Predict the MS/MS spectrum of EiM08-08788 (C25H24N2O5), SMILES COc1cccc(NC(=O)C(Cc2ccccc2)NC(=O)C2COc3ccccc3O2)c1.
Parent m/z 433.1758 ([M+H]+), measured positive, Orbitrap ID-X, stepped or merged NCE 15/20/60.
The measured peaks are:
# faint (≤ 5 %)
103.0538 [C8H7+]; 124.0754 [C7H10NO+]; 254.1170 [C16H16NO2+]
# moderate (5–30 %)
107.0487 [C7H7O+]; 310.1074 [C18H16NO4+]
# intense (> 30 %)
120.0804 [C8H10N+]; 135.0436 [C8H7O2+]; 282.1123 [C17H16NO3+]
